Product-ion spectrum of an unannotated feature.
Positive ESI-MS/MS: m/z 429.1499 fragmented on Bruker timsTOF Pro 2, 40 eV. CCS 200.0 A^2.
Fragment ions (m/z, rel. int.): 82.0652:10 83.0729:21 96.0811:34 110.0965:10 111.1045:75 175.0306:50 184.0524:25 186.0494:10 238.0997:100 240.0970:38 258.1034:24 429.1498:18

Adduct [M+H]+ -> M = 429.1499 - 1.0073 = 428.1426 Da
For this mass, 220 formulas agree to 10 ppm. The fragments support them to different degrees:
C13H29N6O4PS2 -0.7 ppm, 100%
C15H22ClFN10S +0.9 ppm, 100%
C23H20N6OS +1.6 ppm, 100%
C22H22ClFN4O2 +2.5 ppm, 100%
NOTE: C22H22ClFN4O2 and C23H20N6OS tie on coverage -> reporting C22H22ClFN4O2 (+2.5 ppm, RDBE 13)
Interpreting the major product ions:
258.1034 C14H13FN3O+, loss of C8H10ClNO
238.0997 C13H17ClNO+, loss of C9H6FN3O
184.0524 C9H11ClNO+, loss of C13H12FN3O
111.1045 C7H13N+, loss of C15H10ClFN3O2
96.0811 C6H10N+, loss of C16H13ClFN3O2
83.0729 C5H9N+, loss of C17H14ClFN3O2
82.0652 C5H8N+, loss of C17H15ClFN3O2
Solution: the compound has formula C22H22ClFN4O2 and SMILES O=C(NC1CCN(CCOc2ccc(Cl)cc2)CC1)c1cc2nccnc2cc1F.
